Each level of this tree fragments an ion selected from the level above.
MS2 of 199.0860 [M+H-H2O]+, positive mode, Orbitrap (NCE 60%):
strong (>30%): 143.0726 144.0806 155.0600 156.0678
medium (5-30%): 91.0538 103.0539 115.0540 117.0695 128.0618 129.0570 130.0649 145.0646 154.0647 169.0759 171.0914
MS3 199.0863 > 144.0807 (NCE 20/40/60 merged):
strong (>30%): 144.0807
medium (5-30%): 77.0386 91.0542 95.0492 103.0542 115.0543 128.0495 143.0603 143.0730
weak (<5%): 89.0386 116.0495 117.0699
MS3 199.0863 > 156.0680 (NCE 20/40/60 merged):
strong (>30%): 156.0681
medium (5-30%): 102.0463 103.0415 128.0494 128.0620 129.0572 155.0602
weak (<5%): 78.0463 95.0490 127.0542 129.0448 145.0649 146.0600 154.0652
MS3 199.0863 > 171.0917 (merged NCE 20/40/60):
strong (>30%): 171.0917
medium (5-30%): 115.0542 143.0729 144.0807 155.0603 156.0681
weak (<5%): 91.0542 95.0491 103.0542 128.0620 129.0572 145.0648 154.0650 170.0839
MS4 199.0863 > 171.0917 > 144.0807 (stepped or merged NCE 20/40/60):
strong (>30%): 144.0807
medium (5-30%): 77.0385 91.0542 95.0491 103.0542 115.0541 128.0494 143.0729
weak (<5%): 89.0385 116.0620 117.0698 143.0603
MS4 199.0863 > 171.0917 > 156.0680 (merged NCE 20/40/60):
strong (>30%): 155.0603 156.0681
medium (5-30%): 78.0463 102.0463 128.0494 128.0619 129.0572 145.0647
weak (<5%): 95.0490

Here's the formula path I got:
C12H11N2O+ -(C2HNO)-> C10H10N+
C12H11N2O+ -(C2H3O)-> C10H8N2+
C12H11N2O+ -(CO)-> C11H11N2+ -(CHN)-> C10H10N+
C12H11N2O+ -(CO)-> C11H11N2+ -(CH3)-> C10H8N2+
Q: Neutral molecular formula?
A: C12H12N2O2
Q: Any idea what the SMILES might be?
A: Cn1nc(C2CC2C(=O)O)c2ccccc21
